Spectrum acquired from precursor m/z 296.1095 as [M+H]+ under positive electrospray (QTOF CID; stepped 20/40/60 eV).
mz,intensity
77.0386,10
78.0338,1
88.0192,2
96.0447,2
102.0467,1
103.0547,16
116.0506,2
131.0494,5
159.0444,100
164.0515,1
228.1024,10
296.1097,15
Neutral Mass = 295.1020
Precursor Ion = C15H16F2NO3+
Fragments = 228.1024 C14H14NO2+, 159.0444 C10H7O2+, 131.0494 C9H7O+, 103.0547 C8H7+, 77.0386 C6H5+
Formula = C15H15F2NO3
Rdbe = 8
Groups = amide; benzene ring; pyrrolidine; furan
Name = (3S)-3-(difluoromethoxy)-1-(2-methyl-1-benzofuran-3-carbonyl)pyrrolidine
Smiles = Cc1oc2ccccc2c1C(=O)N1CCC(OC(F)F)C1
